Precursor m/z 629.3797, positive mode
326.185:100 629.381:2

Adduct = [2M+Na]+
Neutral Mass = 303.1947
Formula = C17H25N3O2
Instrument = Bruker timsTOF Pro 2
Collision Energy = stepped 20/40/60 eV
Ccs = 264.3
